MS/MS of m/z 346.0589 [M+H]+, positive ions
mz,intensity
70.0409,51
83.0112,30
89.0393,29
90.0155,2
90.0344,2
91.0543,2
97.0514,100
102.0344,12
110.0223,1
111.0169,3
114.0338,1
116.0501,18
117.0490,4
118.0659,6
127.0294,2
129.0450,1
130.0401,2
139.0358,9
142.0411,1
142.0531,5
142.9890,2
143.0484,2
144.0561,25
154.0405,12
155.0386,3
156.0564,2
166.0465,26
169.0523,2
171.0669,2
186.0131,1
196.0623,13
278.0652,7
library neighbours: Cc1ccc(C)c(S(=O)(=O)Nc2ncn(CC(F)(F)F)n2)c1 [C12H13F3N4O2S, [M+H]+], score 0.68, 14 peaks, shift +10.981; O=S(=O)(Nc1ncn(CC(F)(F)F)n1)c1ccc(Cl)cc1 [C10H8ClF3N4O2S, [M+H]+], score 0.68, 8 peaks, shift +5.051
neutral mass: 345.0507
candidate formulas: C10H4F5N9 (+1.9 ppm), C9H18Cl2N5O3P (-2.3 ppm), C12H10F3N5O2S (+2.6 ppm), C11H18ClF2N3OS2 (-9.2 ppm); 107 CHNOPSFCl formulas within 10 ppm
formula: C12H10F3N5O2S
smiles: N(c1ncn(CC(F)(F)F)n1)S(=O)(=O)c1cc(C#N)ccc1C
instrument: Bruker timsTOF Pro 2
collision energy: 60 eV
ccs: 175.6
